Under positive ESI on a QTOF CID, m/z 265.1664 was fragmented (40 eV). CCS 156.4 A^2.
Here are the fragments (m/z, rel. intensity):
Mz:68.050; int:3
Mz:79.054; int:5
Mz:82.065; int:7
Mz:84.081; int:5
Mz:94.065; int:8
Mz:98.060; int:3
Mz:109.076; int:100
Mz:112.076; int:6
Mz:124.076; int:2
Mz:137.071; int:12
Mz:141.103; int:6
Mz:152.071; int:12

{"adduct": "[M+H]+", "formula": "C13H20N4O2", "smiles": "Cc1cc(C)n(CC(=O)N2CCCC(C(N)=O)C2)n1", "name": "1-[2-(3,5-dimethyl-1H-pyrazol-1-yl)acetyl]piperidine-3-carboxamide"}
